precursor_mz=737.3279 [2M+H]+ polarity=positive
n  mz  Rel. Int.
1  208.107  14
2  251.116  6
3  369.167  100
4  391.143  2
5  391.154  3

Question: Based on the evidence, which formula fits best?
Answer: C18H20N6O3
Question: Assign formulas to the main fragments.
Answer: 369.167 C18H21N6O3+, 208.107 C10H14N3O2+
Question: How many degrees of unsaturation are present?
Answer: 12
Question: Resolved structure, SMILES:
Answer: Cn1c(N2CCC(NC(=O)c3ncc4ccccn34)C2)cc(=O)n(C)c1=O
Question: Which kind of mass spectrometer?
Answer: Bruker timsTOF Pro 2
Question: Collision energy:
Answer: 20/40/60 eV combined
Question: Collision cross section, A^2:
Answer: 253.9
